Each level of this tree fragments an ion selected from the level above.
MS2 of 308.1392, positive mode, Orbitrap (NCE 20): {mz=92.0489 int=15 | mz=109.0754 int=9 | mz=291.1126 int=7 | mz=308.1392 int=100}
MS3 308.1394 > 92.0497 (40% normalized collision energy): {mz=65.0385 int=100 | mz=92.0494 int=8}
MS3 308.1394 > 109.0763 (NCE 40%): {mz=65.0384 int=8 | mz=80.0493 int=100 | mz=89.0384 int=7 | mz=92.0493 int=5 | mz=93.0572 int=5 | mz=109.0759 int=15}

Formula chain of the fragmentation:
C18H18N3O2+ -(C12H12N2O2)-> C6H6N+
C18H18N3O2+ -(C12H9NO2)-> C6H9N2+
1. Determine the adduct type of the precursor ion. [M+H]+
2. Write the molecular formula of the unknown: C18H17N3O2
3. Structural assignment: Cc1ccc(-c2cc(CC(=O)NCc3cccnc3)no2)cc1
